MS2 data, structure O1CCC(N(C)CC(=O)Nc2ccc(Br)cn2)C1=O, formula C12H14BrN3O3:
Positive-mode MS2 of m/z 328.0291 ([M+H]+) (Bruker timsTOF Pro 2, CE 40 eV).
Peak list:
72.082;56,100.040;84,100.077;152,128.072;1000,
155.945;21,172.971;24,184.972;305,212.966;374
Collision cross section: 162.7
